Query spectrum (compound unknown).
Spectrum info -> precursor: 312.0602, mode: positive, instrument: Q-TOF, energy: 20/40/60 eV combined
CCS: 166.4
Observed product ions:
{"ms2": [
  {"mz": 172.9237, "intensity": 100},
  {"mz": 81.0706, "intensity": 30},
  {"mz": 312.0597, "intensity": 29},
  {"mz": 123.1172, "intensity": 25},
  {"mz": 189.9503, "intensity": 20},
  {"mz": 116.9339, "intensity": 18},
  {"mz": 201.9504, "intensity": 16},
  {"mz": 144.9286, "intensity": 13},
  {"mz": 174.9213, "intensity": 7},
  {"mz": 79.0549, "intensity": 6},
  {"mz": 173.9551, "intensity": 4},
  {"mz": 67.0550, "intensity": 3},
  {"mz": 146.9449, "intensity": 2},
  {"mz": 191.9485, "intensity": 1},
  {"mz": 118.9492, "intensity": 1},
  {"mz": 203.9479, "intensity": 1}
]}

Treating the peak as [M+H-H2O]+ leaves a neutral of 312.0602 + 17.0033 = 329.0635 Da.
Allowing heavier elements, C14H20BrNO3 fits at +2.5 ppm (RDBE 5).
What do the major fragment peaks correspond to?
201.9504 C6H5BrNO2+, loss of C8H14
189.9503 C5H5BrNO2+, loss of C9H14
172.9237 C5H2BrO2+, loss of C9H17N
144.9286 C4H2BrO+, loss of C10H17NO
123.1172 C9H15+, loss of C5H4BrNO2
116.9339 C3H2Br+, loss of C11H17NO2
81.0706 C6H9+, loss of C8H10BrNO2
Which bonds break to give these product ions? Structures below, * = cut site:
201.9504 *CNC(=O)c1coc(Br)c1
189.9503 *NC(=O)c1coc(Br)c1
172.9237 *C(=O)c1coc(Br)c1
144.9286 *c1coc(Br)c1
Match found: C14H20BrNO3 / CC(O)(CNC(=O)c1coc(Br)c1)C1CCCCC1
